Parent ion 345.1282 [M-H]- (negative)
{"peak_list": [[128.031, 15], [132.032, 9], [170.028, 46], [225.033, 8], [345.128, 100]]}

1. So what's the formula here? C18H22N2O3S
2. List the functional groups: amide, sulfonamide, benzene ring
3. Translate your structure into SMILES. CCC(C(=O)NCCc1ccc(S(N)(=O)=O)cc1)c1ccccc1
4. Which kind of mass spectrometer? Orbitrap ID-X
5. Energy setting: NCE 20
